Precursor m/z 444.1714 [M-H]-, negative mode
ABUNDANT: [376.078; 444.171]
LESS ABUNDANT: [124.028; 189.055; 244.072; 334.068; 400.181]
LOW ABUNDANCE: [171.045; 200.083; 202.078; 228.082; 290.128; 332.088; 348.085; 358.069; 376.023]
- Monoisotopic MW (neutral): 445.1802
- Empirical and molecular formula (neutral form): C26H24FN3O3
- Identify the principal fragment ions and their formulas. 400.181 C25H23FN3O-; 244.072 C12H10N3O3-; 124.028 C5H4N2O2-
- Identify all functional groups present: carboxylic acid, tertiary amine, benzene ring, imidazole, aryl fluoride
- Top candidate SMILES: O=C(O)c1cnc(CN(Cc2ccc(F)cc2)Cc2ccc(OCc3ccccc3)cc2)[nH]1
- MS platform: Orbitrap ID-X
- Energy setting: NCE 20
